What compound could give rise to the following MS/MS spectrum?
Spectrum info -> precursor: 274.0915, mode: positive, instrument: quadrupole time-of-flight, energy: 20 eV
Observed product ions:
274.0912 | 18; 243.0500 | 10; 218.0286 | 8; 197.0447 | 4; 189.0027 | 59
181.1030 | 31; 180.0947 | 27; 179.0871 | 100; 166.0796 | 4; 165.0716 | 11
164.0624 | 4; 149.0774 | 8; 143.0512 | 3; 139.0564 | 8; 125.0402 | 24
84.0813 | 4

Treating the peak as [M+H]+ leaves a neutral of 274.0915 - 1.0073 = 273.0842 Da.
Elemental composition C12H16FNO3S (+2.7 ppm, RDBE 5), picked from 26 formulas within 10 ppm.
With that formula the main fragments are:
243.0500 C11H12FO3S+, loss of methylamine (CH5N)
218.0286 C8H9FNO3S+, loss of C4H8
189.0027 C7H6FO3S+, loss of C5H11N
125.0402 C7H6FO+, loss of C5H11NO2S
84.0813 C5H10N+, loss of C7H7FO3S
Annotation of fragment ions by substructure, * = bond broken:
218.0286 *N(C)S(=O)(=O)c1ccc(F)c(OC)c1
189.0027 *S(=O)(=O)c1ccc(F)c(OC)c1
125.0402 *c1ccc(F)c(OC)c1
84.0813 *N(C)CC(=C)C
Match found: C12H16FNO3S / C=C(C)CN(C)S(=O)(=O)c1ccc(F)c(OC)c1
